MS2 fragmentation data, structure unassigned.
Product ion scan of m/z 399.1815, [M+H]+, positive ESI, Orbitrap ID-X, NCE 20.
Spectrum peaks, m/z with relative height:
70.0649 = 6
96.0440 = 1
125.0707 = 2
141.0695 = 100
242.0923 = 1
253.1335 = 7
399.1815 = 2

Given [M+H]+, one obtains M = 399.1815 - 1.0073 = 398.1742 Da.
Taking C24H22N4O2 from the 56 candidates at 5 ppm (-0.1 ppm error, RDBE 16).
Can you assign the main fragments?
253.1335 C16H17N2O+, loss of C8H6N2O
141.0695 C11H9+, loss of C13H14N4O2
70.0649 C4H8N+, loss of C20H15N3O2; pyrrolinium (proline/pyrrolidine immonium)
Substructure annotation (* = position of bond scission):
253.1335 *C1CCN(C(=O)NCc2cccc3ccccc23)C1
141.0695 *Cc1cccc2ccccc12
70.0649 *C1CCN(*)C1
This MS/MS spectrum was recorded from O=C(NCc1cccc2ccccc12)N1CCC(Oc2cnc3ccccc3n2)C1, which has the formula C24H22N4O2.
